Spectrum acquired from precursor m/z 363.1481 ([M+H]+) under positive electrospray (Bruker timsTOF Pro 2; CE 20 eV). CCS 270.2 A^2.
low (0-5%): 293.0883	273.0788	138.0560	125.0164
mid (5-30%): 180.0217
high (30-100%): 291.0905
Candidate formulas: C19H23ClN2O3 (+3.0 ppm), C12H26O12 (-4.4 ppm), C15H27ClF3O2P (+5.2 ppm), C20H18N4O3 (+8.1 ppm); 97 CHNOPSFCl formulas within 10 ppm. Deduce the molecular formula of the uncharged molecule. C19H23ClN2O3. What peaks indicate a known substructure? 125.0164 = chlorobenzyl. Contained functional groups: amide, benzene ring, morpholine, aryl chloride. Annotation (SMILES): CC(C)c1cc(C(=O)N2CC(c3ccccc3Cl)OCC2(C)C)no1. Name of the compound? 2-(2-chlorophenyl)-5,5-dimethyl-4-[5-(propan-2-yl)-1,2-oxazole-3-carbonyl]morpholine.
